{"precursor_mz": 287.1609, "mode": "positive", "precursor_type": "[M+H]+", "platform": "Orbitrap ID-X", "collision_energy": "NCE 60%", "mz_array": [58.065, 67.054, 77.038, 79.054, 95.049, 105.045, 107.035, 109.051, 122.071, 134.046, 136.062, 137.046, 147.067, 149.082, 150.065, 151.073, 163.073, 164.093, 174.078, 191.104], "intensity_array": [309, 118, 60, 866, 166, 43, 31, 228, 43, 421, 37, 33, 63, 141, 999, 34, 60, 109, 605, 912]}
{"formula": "C14H18N6O", "fragments": "191.104 C8H11N6+, 150.065 C5H6N6+, 79.054 C6H7+", "groups": "alcohol; imidazole; pyrimidine", "smiles": "Nc1nc(NC2CC2)c2ncn(C3C=CC(CO)C3)c2n1", "name": "abacavir"}
